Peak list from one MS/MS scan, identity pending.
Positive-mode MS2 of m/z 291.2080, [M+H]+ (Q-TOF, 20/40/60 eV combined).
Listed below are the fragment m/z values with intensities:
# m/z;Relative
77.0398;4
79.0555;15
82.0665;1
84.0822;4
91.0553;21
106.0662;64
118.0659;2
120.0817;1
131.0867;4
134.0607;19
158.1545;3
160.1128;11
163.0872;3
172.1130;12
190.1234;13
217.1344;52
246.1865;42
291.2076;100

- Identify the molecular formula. C17H26N2O2
- Best-matching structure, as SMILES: CC(C)COC1CCN(C(C(N)=O)c2ccccc2)CC1
- Name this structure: 2-[4-(2-methylpropoxy)piperidin-1-yl]-2-phenylacetamide
